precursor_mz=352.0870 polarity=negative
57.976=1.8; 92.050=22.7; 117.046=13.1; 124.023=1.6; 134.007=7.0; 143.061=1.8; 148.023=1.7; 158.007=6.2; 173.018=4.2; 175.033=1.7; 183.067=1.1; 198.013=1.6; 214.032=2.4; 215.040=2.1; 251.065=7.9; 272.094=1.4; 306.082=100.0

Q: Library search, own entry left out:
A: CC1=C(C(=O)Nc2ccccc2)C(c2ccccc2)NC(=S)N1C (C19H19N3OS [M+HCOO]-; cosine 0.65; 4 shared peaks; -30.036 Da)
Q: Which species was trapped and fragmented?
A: [M+HCOO]-
Q: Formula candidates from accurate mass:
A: C10H20F3NO2S2 (+0.1 ppm), C7H17Cl2F2N7 (-0.8 ppm), C16H13N5S (-1.2 ppm), C10H15ClF5N3 (+4.3 ppm); 22 CHNOPSFCl formulas within 5 ppm
Q: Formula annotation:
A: C16H13N5S
Q: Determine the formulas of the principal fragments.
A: 306.082 C16H12N5S-; 134.007 C7H4NS-; 92.050 C6H6N-
Q: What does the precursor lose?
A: CH2O2 (formic acid from the adduct) to 306.082
Q: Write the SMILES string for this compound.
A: Nc1[nH]nc(Nc2ccccc2)c1-c1nc2ccccc2s1
Q: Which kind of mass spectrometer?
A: Orbitrap ID-X, MSn scans merged into one pseudo-MS2
Q: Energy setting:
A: stepped or merged NCE 15/20/40/60
